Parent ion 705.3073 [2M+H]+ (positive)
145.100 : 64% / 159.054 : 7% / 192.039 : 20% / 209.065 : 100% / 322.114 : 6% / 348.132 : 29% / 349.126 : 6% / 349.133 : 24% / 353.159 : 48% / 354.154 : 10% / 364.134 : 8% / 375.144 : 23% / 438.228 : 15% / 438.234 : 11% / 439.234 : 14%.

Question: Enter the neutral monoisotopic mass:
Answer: 352.1511
Question: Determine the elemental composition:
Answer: C17H19F3N4O
Question: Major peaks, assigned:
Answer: 209.065 C6H8F3N4O+; 145.100 C11H13+
Question: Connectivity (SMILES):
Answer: CC1(C)CC(NC(=O)Nc2ccn(CC(F)(F)F)n2)c2ccccc21
Question: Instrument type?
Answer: Bruker timsTOF Pro 2
Question: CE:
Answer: stepped 20/40/60 eV
Question: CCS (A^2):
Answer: 257.4
